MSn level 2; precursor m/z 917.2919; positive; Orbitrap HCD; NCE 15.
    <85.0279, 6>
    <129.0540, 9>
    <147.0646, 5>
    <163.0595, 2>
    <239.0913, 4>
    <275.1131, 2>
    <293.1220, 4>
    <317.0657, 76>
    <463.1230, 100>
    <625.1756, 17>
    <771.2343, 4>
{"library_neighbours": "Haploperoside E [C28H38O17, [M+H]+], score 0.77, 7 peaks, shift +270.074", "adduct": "[M+H]+", "formula": "C40H52O24", "rdbe": "15", "class": "Flavonoid glycosides", "smiles": "COc1c(OC2OC(C)C(O)C(O)C2O)cc2oc(-c3ccc(O)cc3)c(OC3OC(COC4OC(C)C(O)C(O)C4O)C(O)C(O)C3OC3OC(C)C(O)C(O)C3O)c(=O)c2c1O"}
